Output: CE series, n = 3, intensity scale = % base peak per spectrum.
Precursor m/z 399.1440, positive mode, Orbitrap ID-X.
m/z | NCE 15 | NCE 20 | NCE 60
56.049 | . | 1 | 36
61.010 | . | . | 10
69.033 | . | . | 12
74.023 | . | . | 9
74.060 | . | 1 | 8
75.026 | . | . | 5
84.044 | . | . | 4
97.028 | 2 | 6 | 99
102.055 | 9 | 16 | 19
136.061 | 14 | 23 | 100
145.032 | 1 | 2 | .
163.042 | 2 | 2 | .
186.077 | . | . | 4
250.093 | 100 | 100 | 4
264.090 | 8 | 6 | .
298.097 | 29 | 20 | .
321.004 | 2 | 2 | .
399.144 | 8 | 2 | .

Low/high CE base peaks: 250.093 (C10H12N5O3+) / 136.061 (C5H6N5+).
Ion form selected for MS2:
[M]+
Fragmentation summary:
298.097 C11H16N5O3S+; 250.093 C10H12N5O3+; 136.061 C5H6N5+; 102.055 C4H8NO2+; 97.028 C5H5O2+; 69.033 C4H5O+; 56.049 C3H6N+
What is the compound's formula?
C15H23N6O5S+
Class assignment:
Nucleosides, nucleotides, and analogues > 5-deoxyribonucleosides > 5-deoxy-5-thionucleosides
Q: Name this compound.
S-adenosyl-L-methionine
Proposed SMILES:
C[S+](CCC(N)C(=O)O)CC1OC(n2cnc3c(N)ncnc32)C(O)C1O
